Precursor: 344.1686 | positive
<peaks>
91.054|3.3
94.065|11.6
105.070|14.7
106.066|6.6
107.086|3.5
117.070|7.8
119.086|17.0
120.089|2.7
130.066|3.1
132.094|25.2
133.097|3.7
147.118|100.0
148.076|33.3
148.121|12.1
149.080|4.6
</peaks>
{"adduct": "[M+H]+", "formula": "C20H25NO2S", "fragments": "148.076 C9H10NO+; 147.118 C11H15+; 132.094 C10H12+; 119.086 C9H11+; 117.070 C9H9+; 106.066 C7H8N+; 94.065 C6H8N+; 91.054 C7H7+", "smiles": "CC(C)(C)c1ccc(CS(=O)CCC(=O)Nc2ccccc2)cc1", "name": "3-[(4-tert-butylphenyl)methanesulfinyl]-N-phenylpropanamide", "instrument": "Bruker timsTOF Pro 2", "collision_energy": "40 eV", "ccs": "188.1"}
